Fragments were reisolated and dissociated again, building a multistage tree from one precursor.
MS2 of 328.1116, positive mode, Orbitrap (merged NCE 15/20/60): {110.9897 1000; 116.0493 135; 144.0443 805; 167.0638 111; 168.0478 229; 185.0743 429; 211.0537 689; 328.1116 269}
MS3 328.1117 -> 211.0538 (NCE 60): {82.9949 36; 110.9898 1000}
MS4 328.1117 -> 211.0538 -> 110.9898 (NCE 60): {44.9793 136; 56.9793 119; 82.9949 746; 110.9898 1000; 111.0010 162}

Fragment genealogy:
C17H18N3O2S+ -(C8H7N)-> C9H11N2O2S+ -(C4H8N2O)-> C5H3OS+
What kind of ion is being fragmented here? [M+H]+. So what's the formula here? C17H17N3O2S. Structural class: Indoles and derivatives / Indolecarboxylic acids and derivatives. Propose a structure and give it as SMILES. O=C(NCCCNC(=O)c1cccs1)c1cc2ccccc2[nH]1.
